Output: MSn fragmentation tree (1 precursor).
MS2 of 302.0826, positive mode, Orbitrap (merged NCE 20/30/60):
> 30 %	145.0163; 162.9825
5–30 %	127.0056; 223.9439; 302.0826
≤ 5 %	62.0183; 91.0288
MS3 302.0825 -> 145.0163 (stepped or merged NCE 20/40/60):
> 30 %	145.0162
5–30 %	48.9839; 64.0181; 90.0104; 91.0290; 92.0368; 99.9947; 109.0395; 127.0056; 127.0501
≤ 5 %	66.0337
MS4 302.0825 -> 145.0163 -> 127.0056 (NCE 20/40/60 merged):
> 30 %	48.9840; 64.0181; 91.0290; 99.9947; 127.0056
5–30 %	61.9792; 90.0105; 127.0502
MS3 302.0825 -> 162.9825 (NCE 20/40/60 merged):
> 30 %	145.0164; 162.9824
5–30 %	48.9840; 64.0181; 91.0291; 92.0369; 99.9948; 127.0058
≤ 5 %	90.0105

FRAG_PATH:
C13H18Cl2N3O+ -(C8H13NO)-> C5H5Cl2N2+
Ion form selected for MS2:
[M+H]+
What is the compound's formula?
C13H17Cl2N3O
What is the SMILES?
O=C(Nc1cc(Cl)nc(Cl)c1)NC1CCCCCC1
What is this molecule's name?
N-cycloheptyl-N'-(2,6-dichloro-4-pyridinyl)urea
